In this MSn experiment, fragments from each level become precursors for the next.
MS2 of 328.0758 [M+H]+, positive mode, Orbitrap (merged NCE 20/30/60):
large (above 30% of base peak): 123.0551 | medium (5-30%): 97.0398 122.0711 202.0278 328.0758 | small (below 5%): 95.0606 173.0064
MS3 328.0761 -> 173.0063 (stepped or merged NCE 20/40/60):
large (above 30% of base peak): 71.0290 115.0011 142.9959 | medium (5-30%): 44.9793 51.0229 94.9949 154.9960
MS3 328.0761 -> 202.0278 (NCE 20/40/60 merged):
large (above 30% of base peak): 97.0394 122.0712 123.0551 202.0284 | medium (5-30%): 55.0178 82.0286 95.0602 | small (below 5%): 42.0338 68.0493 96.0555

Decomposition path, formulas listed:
C13H15FN3O4S+ -(C6H9N3O2)-> C7H6FO2S+
C13H15FN3O4S+ -(C7H7FO)-> C6H8N3O3S+
1. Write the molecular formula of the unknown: C13H14FN3O4S
2. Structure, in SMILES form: COc1ccc(F)cc1S(=O)(=O)NCCn1ncccc1=O
